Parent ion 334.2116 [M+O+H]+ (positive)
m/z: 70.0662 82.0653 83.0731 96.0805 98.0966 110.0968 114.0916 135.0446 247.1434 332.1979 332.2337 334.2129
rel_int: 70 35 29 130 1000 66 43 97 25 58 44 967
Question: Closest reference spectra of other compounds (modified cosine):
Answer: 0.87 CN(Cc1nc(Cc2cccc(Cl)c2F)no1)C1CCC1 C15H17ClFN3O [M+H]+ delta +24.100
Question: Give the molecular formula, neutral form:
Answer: C18H27N3O2
Question: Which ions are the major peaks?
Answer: 135.0446 C8H7O2+, 110.0968 C7H12N+, 98.0966 C6H12N+, 96.0805 C6H10N+, 82.0653 C5H8N+, 70.0662 C4H8N+
Question: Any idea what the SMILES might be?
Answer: OCc1cccc(C(=O)NC2CCN(C3CCN(C)CC3)C2)c1
Question: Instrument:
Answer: Bruker timsTOF Pro 2
Question: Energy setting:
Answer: 20/40/60 eV combined
Question: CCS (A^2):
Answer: 186.6
